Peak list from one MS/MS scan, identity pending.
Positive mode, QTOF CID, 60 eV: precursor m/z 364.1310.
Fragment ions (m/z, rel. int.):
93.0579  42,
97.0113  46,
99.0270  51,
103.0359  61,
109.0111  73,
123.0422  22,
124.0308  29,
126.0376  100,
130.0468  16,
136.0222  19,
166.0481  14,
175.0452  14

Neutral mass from [M+H]+: 364.1310 - 1.0073 = 363.1237 Da.
Of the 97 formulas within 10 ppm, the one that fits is C15H20F3N3O2S (+2.5 ppm, RDBE 6).
Formulas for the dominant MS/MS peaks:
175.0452 C10H9NS+, loss of C5H12F3N2O2
166.0481 C6H7F3NO+, loss of C9H14N2OS
130.0468 C6H6F2N+, loss of C9H15FN2O2S
126.0376 C6H8NS+, loss of C9H13F3N2O2
123.0422 C5H6F3+, loss of C10H15N3O2S
109.0111 C6H5S+, loss of C9H16F3N3O2
103.0359 C5H5F2+, loss of C10H16FN3O2S
Which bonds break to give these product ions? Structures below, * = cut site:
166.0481 *C1CCC(C(F)(F)F)NC1=O
109.0111 *CC(*)c1ccsc1
The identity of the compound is FC(F)(F)C1CCC(C(=O)NCC(c2ccsc2)N(C)C)C(=O)N1, formula C15H20F3N3O2S.
